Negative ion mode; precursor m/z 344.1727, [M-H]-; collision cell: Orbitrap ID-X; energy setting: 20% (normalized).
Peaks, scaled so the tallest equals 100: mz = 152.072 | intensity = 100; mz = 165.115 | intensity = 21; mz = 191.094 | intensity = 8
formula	C17H23N5O3
smiles	O(C)c1cc(NC(=O)Nc2c(C)nc(N(C)C)nc2C)cc(OC)c1
